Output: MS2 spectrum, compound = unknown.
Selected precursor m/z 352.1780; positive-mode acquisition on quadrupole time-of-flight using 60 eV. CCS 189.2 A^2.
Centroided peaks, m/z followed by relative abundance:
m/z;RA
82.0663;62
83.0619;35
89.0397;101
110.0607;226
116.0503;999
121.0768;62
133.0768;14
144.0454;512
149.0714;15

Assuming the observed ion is [M+H]+, M is 352.1780 - 1.0073 = 351.1707 Da.
My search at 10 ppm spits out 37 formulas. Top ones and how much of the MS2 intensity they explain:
C16H22FN5O3 +0.2 ppm, 100%
C17H26N3O3P -1.3 ppm, 100%
C19H21N5O2 +3.4 ppm, 100%
Fragment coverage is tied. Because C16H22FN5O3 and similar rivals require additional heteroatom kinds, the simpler C19H21N5O2 is chosen (+3.4 ppm; RDBE 12).
Explaining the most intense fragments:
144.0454 C9H6NO+, loss of C10H16N4O
121.0768 C7H9N2+, loss of C12H13N3O2
116.0503 C8H6N+, loss of C11H16N4O2
110.0607 C6H8NO+, loss of C13H14N4O
83.0619 C4H7N2+, loss of C15H15N3O2
82.0663 C5H8N+, loss of C14H14N4O2
What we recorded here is N-{[(2R,3S)-1-methyl-2-(1-methyl-1H-imidazol-2-yl)-5-oxopyrrolidin-3-yl]methyl}-1H-indole-6-carboxamide, with formula C19H21N5O2 and SMILES CN1C(=O)CC(CNC(=O)c2ccc3cc[nH]c3c2)C1c1nccn1C.
